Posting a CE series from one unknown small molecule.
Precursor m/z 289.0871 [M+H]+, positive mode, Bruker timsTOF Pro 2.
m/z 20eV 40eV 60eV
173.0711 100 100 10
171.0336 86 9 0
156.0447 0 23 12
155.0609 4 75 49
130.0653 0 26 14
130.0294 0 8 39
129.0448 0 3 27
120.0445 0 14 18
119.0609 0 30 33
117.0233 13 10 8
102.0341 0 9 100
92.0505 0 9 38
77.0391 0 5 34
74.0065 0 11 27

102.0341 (C7H4N+) becomes the base peak at high energy, while 173.0711 (C10H9N2O+) holds that role at low energy.
Q: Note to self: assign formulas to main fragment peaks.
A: 173.0711 C10H9N2O+; 171.0336 C5H7N4OS+; 156.0447 C10H6NO+; 155.0609 C10H7N2+; 130.0653 C9H8N+; 130.0294 C8H4NO+; 129.0448 C8H5N2+; 120.0445 C7H6NO+
Q: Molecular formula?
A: C12H12N6OS
Q: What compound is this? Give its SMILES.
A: Cn1nnnc1SCCC(=O)Nc1ccccc1C#N
